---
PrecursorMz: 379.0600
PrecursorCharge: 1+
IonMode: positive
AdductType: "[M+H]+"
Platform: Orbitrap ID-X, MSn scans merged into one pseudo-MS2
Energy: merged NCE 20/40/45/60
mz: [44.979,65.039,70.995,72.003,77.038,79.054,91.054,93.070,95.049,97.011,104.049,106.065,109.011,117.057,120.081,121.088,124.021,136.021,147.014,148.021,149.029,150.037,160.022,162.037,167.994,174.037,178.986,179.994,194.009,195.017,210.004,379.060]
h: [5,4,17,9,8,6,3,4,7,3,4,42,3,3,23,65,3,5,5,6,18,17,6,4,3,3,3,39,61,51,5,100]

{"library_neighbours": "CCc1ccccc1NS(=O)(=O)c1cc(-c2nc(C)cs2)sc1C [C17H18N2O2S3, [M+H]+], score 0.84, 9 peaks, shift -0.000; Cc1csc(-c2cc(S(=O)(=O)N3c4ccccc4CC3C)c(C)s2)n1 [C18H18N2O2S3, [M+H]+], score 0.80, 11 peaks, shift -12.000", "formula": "C17H18N2O2S3", "precursor_ion": "C17H19N2O2S3+", "fragments": "195.017 C9H9NS2+; 194.009 C9H8NS2+; 179.994 C8H6NS2+; 121.088 C8H11N+; 106.065 C7H8N+", "groups": "aniline nitrogen, sulfonamide, benzene ring, thiophene, thiazole", "smiles": "Cc1cc(C)cc(NS(=O)(=O)c2cc(-c3nc(C)cs3)sc2C)c1"}
